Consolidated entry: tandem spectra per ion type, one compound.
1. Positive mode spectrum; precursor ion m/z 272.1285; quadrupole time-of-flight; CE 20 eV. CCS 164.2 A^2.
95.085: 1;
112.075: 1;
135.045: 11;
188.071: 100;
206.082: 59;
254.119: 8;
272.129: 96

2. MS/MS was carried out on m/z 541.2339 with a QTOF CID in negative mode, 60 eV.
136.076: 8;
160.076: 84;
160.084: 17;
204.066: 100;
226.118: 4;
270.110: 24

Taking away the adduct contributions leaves 271.1212 from 272.1285 as [M+H]+, 271.1206 from 541.2339 as [2M-H]-.
Question: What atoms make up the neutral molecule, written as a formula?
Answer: C16H17NO3
Question: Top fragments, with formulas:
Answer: from the [2M-H]- precursor, 204.066 C11H10NO3-; 160.076 C10H10NO-; 136.076 C8H10NO-
Question: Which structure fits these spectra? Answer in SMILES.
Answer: C12C=CC(C1)CC2C(=O)NCc1cccc(C(=O)O)c1
